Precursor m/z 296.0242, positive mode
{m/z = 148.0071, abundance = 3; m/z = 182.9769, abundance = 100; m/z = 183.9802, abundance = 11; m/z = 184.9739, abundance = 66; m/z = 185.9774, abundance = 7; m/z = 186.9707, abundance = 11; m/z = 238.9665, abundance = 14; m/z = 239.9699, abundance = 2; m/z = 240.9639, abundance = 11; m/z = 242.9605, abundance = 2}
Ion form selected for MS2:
[M+H]+
Formulas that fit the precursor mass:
C5H13Cl2FN5O2P (+0.4 ppm), C14H11Cl2NO2 (+0.8 ppm), C13H11ClNO3P (+1.4 ppm), C8H6ClN9S (+4.7 ppm), C9H13NO6S2 (-5.1 ppm); 58 CHNOPSFCl formulas within 10 ppm
Which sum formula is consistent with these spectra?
C14H11Cl2NO2
Can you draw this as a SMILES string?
c1(Cl)ccc(Cl)c(-c2ccc(C(=O)NC3CC3)o2)c1
MS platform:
Bruker timsTOF Pro 2
Energy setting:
40 eV
CCS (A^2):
165.4
